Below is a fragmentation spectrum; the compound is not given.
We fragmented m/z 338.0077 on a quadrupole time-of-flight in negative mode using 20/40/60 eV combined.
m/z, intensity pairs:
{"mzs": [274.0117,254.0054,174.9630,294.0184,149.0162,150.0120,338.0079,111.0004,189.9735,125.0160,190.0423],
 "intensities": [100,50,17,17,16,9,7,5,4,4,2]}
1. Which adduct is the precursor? [M-H]-
2. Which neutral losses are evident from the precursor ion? CO2 (carbon dioxide) to 294.0184
3. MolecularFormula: C12H12ClF2NO4S
4. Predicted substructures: carboxylic acid, sulfonamide, benzene ring, aryl chloride
5. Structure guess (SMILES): CC1(NS(=O)(=O)c2cc(Cl)ccc2C(=O)O)CC(F)(F)C1
